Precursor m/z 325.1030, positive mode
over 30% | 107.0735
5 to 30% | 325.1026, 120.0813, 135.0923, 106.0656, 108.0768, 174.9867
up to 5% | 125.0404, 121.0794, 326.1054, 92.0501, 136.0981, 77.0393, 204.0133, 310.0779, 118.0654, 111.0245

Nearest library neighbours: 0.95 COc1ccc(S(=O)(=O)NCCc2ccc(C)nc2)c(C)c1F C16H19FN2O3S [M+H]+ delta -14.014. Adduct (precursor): [M+H]+. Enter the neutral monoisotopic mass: 324.0944. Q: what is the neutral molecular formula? C15H17FN2O3S. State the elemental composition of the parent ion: C15H18FN2O3S+. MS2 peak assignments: 174.9867 C6H4FO3S+, 125.0404 C7H6FO+, 120.0813 C8H10N+, 107.0735 C7H9N+, 106.0656 C7H8N+. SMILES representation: COc1cc(S(=O)(=O)NCCc2ccc(C)nc2)ccc1F. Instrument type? Bruker timsTOF Pro 2. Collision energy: 40 eV. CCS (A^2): 174.4.
